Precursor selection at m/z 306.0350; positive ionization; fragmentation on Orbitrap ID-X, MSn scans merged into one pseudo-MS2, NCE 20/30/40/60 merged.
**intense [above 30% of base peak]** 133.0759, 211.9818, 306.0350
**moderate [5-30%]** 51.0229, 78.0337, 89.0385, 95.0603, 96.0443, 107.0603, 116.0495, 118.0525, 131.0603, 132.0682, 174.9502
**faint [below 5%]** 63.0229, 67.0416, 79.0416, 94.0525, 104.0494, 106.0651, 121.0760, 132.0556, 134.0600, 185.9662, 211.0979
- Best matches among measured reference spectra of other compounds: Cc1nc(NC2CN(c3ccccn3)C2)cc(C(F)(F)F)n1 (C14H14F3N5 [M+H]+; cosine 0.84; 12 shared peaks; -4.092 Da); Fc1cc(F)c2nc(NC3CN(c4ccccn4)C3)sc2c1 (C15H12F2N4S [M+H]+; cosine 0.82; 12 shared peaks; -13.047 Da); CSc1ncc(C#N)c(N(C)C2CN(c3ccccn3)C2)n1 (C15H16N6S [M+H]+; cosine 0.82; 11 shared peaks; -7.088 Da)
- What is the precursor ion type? [M+H]+
- Neutral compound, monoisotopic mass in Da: 305.0276
- Composition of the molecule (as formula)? C12H12BrN5
- Which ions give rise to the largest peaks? 211.9818 C7H7BrN3+; 133.0759 C8H9N2+; 78.0337 C5H4N+
- Annotated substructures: pyridine, pyrimidine, aryl bromide
- Identify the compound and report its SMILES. Brc1cnc(NC2CN(c3ccccn3)C2)nc1
